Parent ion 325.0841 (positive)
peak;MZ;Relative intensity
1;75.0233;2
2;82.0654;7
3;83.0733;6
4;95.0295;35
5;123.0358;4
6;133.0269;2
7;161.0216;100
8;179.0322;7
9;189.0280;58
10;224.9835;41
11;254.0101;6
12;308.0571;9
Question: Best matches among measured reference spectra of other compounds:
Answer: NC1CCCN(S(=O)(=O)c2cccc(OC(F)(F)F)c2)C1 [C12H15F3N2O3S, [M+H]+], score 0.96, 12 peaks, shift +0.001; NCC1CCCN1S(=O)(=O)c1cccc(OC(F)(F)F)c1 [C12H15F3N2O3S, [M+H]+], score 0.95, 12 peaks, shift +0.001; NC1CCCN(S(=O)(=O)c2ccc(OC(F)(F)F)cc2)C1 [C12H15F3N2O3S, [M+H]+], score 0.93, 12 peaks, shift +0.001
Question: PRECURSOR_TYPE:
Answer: [M+H]+
Question: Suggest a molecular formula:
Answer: C12H15F3N2O3S
Question: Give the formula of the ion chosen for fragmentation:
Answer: C12H16F3N2O3S+
Question: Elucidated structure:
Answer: NCC1CCN(S(=O)(=O)c2cccc(OC(F)(F)F)c2)C1
Question: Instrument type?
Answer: Bruker timsTOF Pro 2
Question: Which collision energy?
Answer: 40 eV
Question: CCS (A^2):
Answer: 171.6
